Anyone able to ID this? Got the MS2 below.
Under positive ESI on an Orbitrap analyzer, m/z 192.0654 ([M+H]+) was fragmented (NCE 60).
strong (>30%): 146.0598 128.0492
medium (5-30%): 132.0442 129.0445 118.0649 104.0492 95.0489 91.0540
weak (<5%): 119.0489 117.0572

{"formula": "C10H9NO3", "groups": "carboxylic acid; lactam; benzene ring", "smiles": "N1C(=O)C(CC(=O)O)c2ccccc21", "name": "Oxindole-3-acetic acid"}
